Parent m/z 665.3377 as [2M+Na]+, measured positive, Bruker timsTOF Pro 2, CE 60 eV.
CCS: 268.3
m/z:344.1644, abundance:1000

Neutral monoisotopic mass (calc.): 321.1740. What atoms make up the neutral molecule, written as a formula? C18H24FNO3.
